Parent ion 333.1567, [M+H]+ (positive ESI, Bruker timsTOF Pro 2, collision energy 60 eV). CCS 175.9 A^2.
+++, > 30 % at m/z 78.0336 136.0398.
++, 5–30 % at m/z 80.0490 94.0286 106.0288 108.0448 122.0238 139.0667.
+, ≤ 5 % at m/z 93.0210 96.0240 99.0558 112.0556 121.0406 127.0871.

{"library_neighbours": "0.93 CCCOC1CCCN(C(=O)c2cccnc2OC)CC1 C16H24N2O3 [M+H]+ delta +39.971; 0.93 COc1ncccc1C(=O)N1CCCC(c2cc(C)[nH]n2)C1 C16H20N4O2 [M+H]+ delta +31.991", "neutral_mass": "332.1485", "candidate_formulas": "C16H20N4O4 (+2.9 ppm), C13H24ClF3N2O2 (+4.8 ppm), C11H26FN2O6P (-5.5 ppm); 47 CHNOPSFCl formulas within 10 ppm", "formula": "C16H20N4O4", "fragments": "136.0398 C7H6NO2+; 80.0490 C5H6N+; 78.0336 C5H4N+", "groups": "amide; methoxy; pyridine; morpholine", "smiles": "COc1ncccc1C(=O)N1CCOC(c2nnc(C(C)C)o2)C1", "name": "4-(2-methoxypyridine-3-carbonyl)-2-[5-(propan-2-yl)-1,3,4-oxadiazol-2-yl]morpholine"}
